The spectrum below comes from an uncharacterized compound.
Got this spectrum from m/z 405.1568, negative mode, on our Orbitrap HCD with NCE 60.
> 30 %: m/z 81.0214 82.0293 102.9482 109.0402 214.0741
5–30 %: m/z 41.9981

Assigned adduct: [M-H]-. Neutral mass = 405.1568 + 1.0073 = 406.1641 Da.
Only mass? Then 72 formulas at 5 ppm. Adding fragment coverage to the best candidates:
C22H22N4O4 -0.1 ppm, 77%
C14H23F5N4O4 +0.3 ppm, 77%
C12H20F2N10O4 +0.9 ppm, 77%
C14H26N6O6S +1.5 ppm, 77%
C15H22N10O2S -1.8 ppm, 77%
Tied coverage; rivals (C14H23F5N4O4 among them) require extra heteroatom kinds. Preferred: C22H22N4O4, -0.1 ppm, RDBE 14.
How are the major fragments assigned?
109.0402 C5H5N2O-, loss of C17H16N2O3
41.9981 CNO-, loss of C21H21N3O3; cyanate
The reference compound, COc1ccccc1CNC(=O)Cn1nc(C(=O)Nc2ccc(C)cc2)ccc1=O, has the formula C22H22N4O4.
